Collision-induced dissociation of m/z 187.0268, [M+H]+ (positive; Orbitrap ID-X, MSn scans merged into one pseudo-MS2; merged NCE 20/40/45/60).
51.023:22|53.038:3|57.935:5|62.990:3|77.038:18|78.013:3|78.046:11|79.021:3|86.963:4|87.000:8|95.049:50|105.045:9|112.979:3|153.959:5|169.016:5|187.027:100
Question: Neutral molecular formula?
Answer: C7H7ClN2O2
Question: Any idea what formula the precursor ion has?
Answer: C7H8ClN2O2+
Question: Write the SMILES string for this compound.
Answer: O=C(O)c1n[nH]c(C2CC2)c1Cl
